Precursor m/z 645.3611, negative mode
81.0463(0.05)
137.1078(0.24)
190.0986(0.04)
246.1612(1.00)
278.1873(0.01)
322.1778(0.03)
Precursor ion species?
[2M-H]-
What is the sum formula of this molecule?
C16H25N3O4
Molecular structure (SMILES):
COC1CC(CC(=O)O)N(C(=O)c2cnn(CC(C)C)c2C)C1
Instrument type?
Bruker timsTOF Pro 2
Collision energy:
60 eV
Collision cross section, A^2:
252.0
